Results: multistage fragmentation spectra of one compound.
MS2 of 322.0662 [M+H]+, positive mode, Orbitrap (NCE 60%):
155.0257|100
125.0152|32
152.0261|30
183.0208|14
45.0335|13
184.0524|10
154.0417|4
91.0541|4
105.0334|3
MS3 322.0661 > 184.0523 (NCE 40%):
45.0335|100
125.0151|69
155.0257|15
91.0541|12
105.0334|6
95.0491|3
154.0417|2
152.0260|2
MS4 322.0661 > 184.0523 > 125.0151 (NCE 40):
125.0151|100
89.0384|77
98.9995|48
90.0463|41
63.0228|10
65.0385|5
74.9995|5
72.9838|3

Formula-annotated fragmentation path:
C16H17ClNO2S+ -(C7H6OS)-> C9H11ClNO+ -(C2H5NO)-> C7H6Cl+
1. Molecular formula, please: C16H16ClNO2S
2. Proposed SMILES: COC(=O)C(c1ccccc1Cl)N1CCc2ccsc2C1
